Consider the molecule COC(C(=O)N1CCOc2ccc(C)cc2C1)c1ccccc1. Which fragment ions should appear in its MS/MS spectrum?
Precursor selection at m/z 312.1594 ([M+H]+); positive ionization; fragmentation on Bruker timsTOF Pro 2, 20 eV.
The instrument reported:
# dominant (>30%)
252.139 [C17H18NO+], 162.092 [C10H12NO+]
# intermediate (5-30%)
280.134 [C18H18NO2+]
# minor (<5%)
91.055 [C7H7+]
CCS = 169.2
